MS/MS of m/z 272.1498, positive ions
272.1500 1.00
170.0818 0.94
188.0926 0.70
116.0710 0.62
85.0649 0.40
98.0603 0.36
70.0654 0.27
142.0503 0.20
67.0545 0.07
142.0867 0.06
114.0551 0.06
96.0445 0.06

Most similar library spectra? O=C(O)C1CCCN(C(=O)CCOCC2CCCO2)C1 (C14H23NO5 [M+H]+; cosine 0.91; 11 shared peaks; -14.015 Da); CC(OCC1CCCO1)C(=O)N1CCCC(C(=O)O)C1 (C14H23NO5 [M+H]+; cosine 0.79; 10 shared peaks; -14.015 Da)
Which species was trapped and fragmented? [M+H]+
Write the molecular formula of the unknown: C13H21NO5
The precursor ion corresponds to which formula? C13H22NO5+
Do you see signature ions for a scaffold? 70.0654 = pyrrolinium (proline/pyrrolidine immonium)
Structure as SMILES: O=C(O)C1CCN(C(=O)CCOCC2CCCO2)C1
Which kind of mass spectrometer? Bruker timsTOF Pro 2
CE: 20/40/60 eV combined
CCS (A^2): 159.9
